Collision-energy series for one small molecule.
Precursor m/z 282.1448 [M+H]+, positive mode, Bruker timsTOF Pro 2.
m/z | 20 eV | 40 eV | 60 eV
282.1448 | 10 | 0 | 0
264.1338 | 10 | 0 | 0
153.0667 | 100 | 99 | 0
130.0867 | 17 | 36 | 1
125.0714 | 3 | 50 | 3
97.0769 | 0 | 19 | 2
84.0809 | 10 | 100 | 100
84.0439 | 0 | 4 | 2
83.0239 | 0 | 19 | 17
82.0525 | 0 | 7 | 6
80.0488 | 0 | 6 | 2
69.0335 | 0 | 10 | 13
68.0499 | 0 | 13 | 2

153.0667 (C7H9N2O2+) is most intense at low collision energy but is overtaken by 84.0809 (C5H10N+) at high collision energy.
1. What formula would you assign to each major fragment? 264.1338 C13H18N3O3+; 153.0667 C7H9N2O2+; 130.0867 C6H12NO2+; 125.0714 C6H9N2O+; 97.0769 C5H9N2+; 84.0809 C5H10N+; 83.0239 C3H3N2O+; 69.0335 C4H5O+
2. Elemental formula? C13H19N3O4
3. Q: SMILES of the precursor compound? c1(CCCC(=O)N2CCCCC2C(=O)O)nc(C)no1
